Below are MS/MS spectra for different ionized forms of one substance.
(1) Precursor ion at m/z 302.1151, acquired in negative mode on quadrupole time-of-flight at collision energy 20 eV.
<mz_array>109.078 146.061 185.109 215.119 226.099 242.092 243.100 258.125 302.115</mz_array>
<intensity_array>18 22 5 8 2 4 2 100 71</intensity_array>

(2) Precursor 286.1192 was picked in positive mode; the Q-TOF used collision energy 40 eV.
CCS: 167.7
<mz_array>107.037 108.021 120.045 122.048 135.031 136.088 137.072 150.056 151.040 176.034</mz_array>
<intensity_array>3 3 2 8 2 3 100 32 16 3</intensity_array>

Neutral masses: 303.1224 from 302.1151 as [M-H]-, 303.1225 from 286.1192 as [M+H-H2O]+.
{"formula": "C15H17N3O4", "fragments": "from the [M+H-H2O]+ precursor, 151.040 C8H7O3+, 150.056 C8H8NO2+, 137.072 C7H9N2O+, 122.048 C6H6N2O+, 107.037 C6H5NO+", "smiles": "COc1cc(NC(=O)c2cc(C(C)C)[nH]n2)ccc1C(=O)O", "name": "2-methoxy-4-[5-(propan-2-yl)-1H-pyrazole-3-amido]benzoic acid"}
